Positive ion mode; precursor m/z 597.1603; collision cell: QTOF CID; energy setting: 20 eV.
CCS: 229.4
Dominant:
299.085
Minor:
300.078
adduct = [2M+H]+
neutral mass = 298.0776
formula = C16H14N2O2S
rdbe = 11
